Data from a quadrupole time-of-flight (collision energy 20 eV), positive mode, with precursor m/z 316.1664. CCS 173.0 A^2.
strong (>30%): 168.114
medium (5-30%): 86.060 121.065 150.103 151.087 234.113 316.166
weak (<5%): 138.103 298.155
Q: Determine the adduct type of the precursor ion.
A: [M+H]+
Q: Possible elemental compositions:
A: C17H21N3O3 (+2.6 ppm), C13H27ClFNO4 (-6.8 ppm), C14H25N3O3S (-8.1 ppm); 33 CHNOPSFCl formulas within 10 ppm
Q: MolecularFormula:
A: C17H21N3O3
Q: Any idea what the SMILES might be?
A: COc1cccc(CC(=O)NC2CCOC2c2cnn(C)c2)c1
Q: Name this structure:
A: 2-(3-methoxyphenyl)-N-[(2R,3S)-2-(1-methyl-1H-pyrazol-4-yl)oxolan-3-yl]acetamide
